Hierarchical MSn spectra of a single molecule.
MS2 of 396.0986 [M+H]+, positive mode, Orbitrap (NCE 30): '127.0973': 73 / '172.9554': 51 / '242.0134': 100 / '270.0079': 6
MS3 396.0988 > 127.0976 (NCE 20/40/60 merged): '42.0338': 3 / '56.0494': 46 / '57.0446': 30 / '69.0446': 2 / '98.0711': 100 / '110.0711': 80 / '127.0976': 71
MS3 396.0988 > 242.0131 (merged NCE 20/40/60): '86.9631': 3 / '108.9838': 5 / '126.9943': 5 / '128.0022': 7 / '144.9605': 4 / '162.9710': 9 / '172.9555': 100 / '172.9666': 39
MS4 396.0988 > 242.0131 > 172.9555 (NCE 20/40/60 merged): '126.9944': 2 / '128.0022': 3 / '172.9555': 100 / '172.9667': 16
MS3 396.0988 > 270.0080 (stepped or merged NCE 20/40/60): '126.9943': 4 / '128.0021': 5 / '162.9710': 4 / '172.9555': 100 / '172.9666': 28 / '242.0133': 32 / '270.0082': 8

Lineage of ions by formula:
C17H20Cl2N5O2+ -(C12H9Cl2NO2)-> C5H11N4+
C17H20Cl2N5O2+ -(C6H10N4O)-> C11H10Cl2NO+ -(C4H7N)-> C7H3Cl2O+
C17H20Cl2N5O2+ -(C5H10N4)-> C12H10Cl2NO2+
formula	C17H19Cl2N5O2
smiles	c1cc(Cl)c(C(=O)N2CCCC2C(=O)NCc2nnc(C)n2C)cc1Cl
